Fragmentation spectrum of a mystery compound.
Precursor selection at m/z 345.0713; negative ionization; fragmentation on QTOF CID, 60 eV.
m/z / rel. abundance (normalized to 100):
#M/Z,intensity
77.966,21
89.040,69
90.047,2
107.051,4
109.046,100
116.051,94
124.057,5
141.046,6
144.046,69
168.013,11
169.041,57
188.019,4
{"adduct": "[M-H]-", "neutral_mass": "346.0787", "formula": "C17H15FN2O3S", "name": "2-fluoro-4-methyl-N-[(2-oxo-1,2-dihydroquinolin-4-yl)methyl]benzene-1-sulfonamide", "smiles": "Cc1ccc(S(=O)(=O)NCc2cc(=O)[nH]c3ccccc23)c(F)c1"}
